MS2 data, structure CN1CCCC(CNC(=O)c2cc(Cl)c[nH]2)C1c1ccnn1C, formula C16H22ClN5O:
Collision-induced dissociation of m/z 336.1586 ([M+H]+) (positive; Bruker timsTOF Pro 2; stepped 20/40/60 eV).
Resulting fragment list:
picco 83.060: 11.0 [C4H7N2+]
picco 94.065: 7.0 [C6H8N+]
picco 95.061: 32.0 [C5H7N2+]
picco 96.081: 11.0 [C6H10N+]
picco 97.089: 9.2 [C6H11N+]
picco 99.995: 6.2 [C4H3ClN+]
picco 110.097: 100.0 [C7H12N+]
picco 127.990: 28.9 [C5H3ClNO+]
picco 133.077: 10.4 [C8H9N2+]
picco 135.092: 18.8 [C8H11N2+]
picco 149.108: 32.6 [C9H13N2+]
picco 161.108: 25.6 [C10H13N2+]
picco 178.134: 90.8 [C10H16N3+]
picco 180.150: 20.8 [C10H18N3+]
picco 192.150: 39.9 [C11H18N3+]
picco 254.106: 8.6 [C12H17ClN3O+]
picco 305.117: 35.2 [C15H18ClN4O+]
picco 336.159: 46.0 [C16H23ClN5O+]
CCS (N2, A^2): 183.3
